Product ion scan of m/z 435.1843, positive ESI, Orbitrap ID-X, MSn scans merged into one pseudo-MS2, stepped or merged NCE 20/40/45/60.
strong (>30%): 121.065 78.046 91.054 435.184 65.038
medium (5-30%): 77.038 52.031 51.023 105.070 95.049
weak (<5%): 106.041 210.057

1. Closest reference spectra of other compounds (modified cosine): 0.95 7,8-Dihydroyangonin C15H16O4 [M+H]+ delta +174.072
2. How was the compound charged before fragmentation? [M+H]+
3. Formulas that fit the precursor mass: C12H26F3N8O4P (+0.8 ppm), C24H26N4O2S (-1.4 ppm), C23H30O6S (+1.6 ppm), C24H23F5N2 (-2.6 ppm); 94 CHNOPSFCl formulas within 5 ppm
4. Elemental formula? C24H26N4O2S
5. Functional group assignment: methoxy; thioether; benzene ring; pyrazole; pyrimidine
6. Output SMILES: c1(=O)c2c(nc(SCc3cccc(OC)c3)n1CCc1ccccc1)c(C)nn2CC
